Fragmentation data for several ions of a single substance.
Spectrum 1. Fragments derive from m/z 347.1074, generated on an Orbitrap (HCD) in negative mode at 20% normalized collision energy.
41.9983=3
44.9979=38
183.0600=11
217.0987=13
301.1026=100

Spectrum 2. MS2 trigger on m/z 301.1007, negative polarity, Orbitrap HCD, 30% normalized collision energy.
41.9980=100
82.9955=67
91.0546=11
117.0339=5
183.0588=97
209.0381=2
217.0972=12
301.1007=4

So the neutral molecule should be 302.1092 from 347.1074 as [M+HCOO]-, 302.1080 from 301.1007 as [M-H]-.
Which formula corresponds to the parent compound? C16H18N2O2S
Assigned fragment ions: from the [M-H]- precursor, 217.0972 C12H13N2O2-, 183.0588 C8H11N2OS-, 91.0546 C7H7-, 82.9955 C4H3S-, 41.9980 CNO-
Annotation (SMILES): O=C(Cc1ccccc1)NCCCNC(=O)c1cccs1
